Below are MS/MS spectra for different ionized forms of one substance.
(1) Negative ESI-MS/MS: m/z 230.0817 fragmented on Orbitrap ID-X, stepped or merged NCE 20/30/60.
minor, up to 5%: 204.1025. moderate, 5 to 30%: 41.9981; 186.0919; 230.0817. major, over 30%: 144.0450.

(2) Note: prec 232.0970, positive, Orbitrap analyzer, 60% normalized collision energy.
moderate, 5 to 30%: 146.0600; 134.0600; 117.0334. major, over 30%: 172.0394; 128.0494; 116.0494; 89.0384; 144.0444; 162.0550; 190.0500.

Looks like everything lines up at 231.0890 from 230.0817 as [M-H]-; 231.0897 from 232.0970 as [M+H]+ neutral.
Q: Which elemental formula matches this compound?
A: C13H13NO3
Q: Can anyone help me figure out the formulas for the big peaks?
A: from the [M-H]- precursor, 186.0919 C12H12NO-; 144.0450 C9H6NO-; 41.9981 CNO-
Q: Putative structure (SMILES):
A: CC(C)n1cc(C(=O)O)c2ccccc2c1=O
